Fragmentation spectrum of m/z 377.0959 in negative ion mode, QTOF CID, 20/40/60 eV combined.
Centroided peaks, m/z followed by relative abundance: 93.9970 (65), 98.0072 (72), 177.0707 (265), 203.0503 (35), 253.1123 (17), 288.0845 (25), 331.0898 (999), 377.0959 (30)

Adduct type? [M+HCOO]-. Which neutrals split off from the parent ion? CH2O2 (formic acid from the adduct) to 331.0898. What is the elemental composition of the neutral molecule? C12H20N4O3S2. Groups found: sulfonamide, urea, piperidine, thiazole. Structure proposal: N(Cc1nc(C)cs1)C(=O)NC1CCCN(S(C)(=O)=O)C1.
